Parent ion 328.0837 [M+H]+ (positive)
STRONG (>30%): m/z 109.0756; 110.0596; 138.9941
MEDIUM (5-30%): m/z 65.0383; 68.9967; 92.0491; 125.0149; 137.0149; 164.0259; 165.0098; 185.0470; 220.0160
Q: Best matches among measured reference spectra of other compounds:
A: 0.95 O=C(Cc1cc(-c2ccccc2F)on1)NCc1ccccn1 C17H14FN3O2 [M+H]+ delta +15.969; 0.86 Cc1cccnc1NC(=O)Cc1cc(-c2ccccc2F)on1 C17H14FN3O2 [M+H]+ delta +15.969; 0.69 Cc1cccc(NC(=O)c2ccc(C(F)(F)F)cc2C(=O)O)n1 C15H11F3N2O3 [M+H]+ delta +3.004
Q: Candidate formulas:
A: C9H18ClN5O4S (-1.2 ppm), C12H19F2NO3S2 (-3.1 ppm), C17H14ClN3O2 (-3.2 ppm), C12H16F3NO4S (+3.7 ppm), C10H19ClN3O5P (+4.1 ppm); 36 CHNOPSFCl formulas within 5 ppm
Q: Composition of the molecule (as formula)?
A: C17H14ClN3O2
Q: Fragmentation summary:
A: 220.0160 C11H7ClNO2+, 109.0756 C6H9N2+, 92.0491 C6H6N+
Q: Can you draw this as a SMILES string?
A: O=C(Cc1cc(-c2ccc(Cl)cc2)on1)NCc1ccccn1
Q: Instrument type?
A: Orbitrap ID-X
Q: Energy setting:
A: NCE 60
